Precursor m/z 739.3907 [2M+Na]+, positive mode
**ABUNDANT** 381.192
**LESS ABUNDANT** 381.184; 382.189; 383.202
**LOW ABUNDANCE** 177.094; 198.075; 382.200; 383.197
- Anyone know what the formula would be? C19H26N4O3
- Report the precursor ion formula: C38H52N8NaO6+
- Please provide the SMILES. CN(Cc1ccccc1)C(=O)CNC(=O)N1CCCC1C(=O)NC1CC1
- Instrument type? Bruker timsTOF Pro 2
- CE: 40 eV
- Collision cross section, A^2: 260.2
